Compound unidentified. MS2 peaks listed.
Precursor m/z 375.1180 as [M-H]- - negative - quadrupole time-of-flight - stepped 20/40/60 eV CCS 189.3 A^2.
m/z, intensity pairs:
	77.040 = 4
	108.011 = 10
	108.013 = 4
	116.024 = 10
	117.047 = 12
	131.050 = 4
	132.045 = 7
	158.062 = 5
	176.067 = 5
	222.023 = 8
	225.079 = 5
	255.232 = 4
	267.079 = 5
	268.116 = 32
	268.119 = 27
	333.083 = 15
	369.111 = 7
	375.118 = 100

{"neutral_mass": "376.1257", "precursor_ion": "C19H20FN2O3S-", "fragments": "333.083 C17H16FNO3S-, 267.079 C12H15N2O3S-, 222.023 C10H8NO3S-, 132.045 C8H6NO-, 131.050 C9H7O-, 108.013 C2H6NO2S-, 77.040 C6H5-", "formula": "C19H21FN2O3S", "rdbe": "10", "smiles": "CN(C)S(=O)(=O)c1ccccc1CNC(=O)C1CC1c1ccccc1F"}
